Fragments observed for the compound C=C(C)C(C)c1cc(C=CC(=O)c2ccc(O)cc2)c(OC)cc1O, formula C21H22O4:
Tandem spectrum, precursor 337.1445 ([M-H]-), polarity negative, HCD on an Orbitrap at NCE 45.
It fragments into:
92.027=0.07
93.035=1.00
108.022=0.14
120.022=0.15
187.076=0.30
201.092=0.08
229.087=0.10
243.102=0.10
277.123=0.06
305.118=0.25
307.097=0.13
337.144=0.27
